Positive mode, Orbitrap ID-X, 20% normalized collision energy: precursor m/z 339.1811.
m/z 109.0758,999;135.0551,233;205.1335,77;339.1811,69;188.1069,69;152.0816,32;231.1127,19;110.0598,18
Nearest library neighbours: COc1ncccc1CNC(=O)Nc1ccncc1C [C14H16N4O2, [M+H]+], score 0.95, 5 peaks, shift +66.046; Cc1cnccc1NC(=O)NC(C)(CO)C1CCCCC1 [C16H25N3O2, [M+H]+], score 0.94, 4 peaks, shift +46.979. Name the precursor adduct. [M+H]+. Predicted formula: C19H22N4O2. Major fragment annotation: 205.1335 C12H17N2O+; 188.1069 C12H14NO+; 152.0816 C7H10N3O+; 135.0551 C7H7N2O+; 109.0758 C6H9N2+. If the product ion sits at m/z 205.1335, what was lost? C7H6N2O. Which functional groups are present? lactam, urea, benzene ring, pyridine. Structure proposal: Cc1ccc(N2CC(NC(=O)NCc3ccccn3)CC2=O)cc1C.
